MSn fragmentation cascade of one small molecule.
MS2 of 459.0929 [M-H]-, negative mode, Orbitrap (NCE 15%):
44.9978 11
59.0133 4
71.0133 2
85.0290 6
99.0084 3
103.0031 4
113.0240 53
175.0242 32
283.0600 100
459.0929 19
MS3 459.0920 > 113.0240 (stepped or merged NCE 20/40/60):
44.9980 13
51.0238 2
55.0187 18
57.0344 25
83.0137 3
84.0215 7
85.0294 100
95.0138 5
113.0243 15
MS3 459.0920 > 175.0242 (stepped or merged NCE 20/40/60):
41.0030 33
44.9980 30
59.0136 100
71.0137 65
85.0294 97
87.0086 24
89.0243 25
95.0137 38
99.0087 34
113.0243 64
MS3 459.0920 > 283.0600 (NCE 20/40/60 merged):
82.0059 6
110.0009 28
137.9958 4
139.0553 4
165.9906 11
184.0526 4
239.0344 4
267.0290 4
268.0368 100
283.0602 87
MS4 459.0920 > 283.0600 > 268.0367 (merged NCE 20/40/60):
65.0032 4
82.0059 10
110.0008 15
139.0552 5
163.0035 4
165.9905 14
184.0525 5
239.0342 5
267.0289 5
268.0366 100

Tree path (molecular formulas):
C22H19O11- -(C17H14O8)-> C5H5O3-
C22H19O11- -(C16H12O5)-> C6H7O6-
C22H19O11- -(C6H8O6)-> C16H11O5- -(CH3)-> C15H8O5-
Question: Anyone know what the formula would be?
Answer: C22H20O11
Question: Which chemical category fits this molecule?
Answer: Flavonoid glycosides
Question: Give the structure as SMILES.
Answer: COc1c(OC2OC(C(=O)O)C(O)C(O)C2O)cc2oc(-c3ccccc3)cc(=O)c2c1O
Question: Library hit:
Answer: oroxylin A glucuronide
